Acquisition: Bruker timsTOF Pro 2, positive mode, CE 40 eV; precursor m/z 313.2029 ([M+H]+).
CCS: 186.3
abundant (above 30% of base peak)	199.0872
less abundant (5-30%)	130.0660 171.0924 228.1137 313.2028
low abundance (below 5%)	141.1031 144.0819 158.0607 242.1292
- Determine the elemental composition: C18H24N4O
- Molecular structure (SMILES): Cc1cc(C)n(-c2ccc(C(=O)N3CCNC(C)(C)C3)cc2)n1
